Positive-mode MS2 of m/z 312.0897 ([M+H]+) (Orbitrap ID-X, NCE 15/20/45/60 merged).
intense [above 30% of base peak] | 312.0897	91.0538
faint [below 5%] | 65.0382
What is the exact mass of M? 311.0825
Proposed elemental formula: C17H14ClN3O
Looking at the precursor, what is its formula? C17H15ClN3O+
Assigned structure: O=c1c(Cl)c(NCc2ccccc2)cnn1-c1ccccc1
